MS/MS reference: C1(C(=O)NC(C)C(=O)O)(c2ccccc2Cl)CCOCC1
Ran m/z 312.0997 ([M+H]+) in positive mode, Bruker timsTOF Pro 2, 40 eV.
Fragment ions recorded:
103.055:5[C8H7+] 115.055:7[C9H7+] 116.063:8[C9H8+] 125.016:100[C7H6Cl+] 129.070:8[C10H9+] 130.078:15[C10H10+] 137.015:3[C8H6Cl+] 138.996:4 139.031:37[C8H8Cl+] 141.071:11[C11H9+] 142.078:29[C11H10+] 151.031:43[C9H8Cl+] 165.047:24[C10H10Cl+] 177.047:14[C11H10Cl+] 195.058:12[C11H12ClO+]
